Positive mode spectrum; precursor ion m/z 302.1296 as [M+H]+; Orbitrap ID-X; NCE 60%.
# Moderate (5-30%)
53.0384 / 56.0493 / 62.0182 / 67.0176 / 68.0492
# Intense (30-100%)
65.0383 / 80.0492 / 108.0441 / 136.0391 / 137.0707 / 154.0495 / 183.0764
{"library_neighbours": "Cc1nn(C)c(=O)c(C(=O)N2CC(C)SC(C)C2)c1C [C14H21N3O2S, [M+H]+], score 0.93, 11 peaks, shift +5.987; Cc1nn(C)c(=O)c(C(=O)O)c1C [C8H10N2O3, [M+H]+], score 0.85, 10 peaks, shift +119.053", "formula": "C16H16FN3O2", "smiles": "Cn1nc(C)c(C)c(C(=O)N2CCc3cccc(F)c32)c1=O"}
